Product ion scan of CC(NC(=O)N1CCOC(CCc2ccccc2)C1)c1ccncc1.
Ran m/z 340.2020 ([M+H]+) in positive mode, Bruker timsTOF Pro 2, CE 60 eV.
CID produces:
149.071 100
134.048 93
79.042 75
106.053 60
91.054 35
107.073 34
106.065 33
121.076 22
